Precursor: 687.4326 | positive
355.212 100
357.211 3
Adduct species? [2M+Na]+
Suggest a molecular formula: C18H28N4O2
Write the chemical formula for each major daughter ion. 355.212 C18H28N4NaO2+
Instrument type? Bruker timsTOF Pro 2
Which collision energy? 20 eV
Collision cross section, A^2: 257.7
